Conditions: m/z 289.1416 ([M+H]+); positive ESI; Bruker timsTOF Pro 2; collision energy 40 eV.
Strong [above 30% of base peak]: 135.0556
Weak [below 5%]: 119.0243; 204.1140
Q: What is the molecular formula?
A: C13H16N6O2
Q: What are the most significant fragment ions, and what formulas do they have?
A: 135.0556 C7H7N2O+
Q: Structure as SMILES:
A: Cc1ccc(NC(=O)N2CC(O)C(n3ccnn3)C2)cn1
